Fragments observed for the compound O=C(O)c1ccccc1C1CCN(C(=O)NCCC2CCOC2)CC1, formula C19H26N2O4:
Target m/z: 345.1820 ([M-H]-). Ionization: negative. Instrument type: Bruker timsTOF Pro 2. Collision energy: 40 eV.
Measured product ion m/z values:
# S, over 30%
158.0978 [C11H12N-] 204.1027 [C12H14NO2-]
# M, 5 to 30%
80.0499 [C5H6N-] 82.0655 [C5H8N-] 110.0606 [C6H8NO-] 160.1131 [C11H14N-]
# W, up to 5%
82.0291 [C4H4NO-] 112.0769 [C6H10NO-]
CCS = 198.0
